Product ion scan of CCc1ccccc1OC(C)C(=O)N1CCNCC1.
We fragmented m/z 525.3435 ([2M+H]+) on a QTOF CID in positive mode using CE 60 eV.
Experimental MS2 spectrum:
Peak m/z	Abundance	Ion
149.0963	100	C10H13O+
113.1082	66	C6H13N2+
121.0643	40	C8H9O+
87.0905	23	C4H11N2+
85.0764	15	C4H9N2+
93.0673	8
150.0936	7	C9H12NO+
84.0789	6
105.0723	6
68.0488	6	C4H6N+
142.1105	6	C7H14N2O+
70.0635	5	C4H8N+
129.1017	5	C6H13N2O+
88.0744	5	C4H10NO+
143.1184	4	C7H15N2O+
106.0722	4
CCS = 229.3
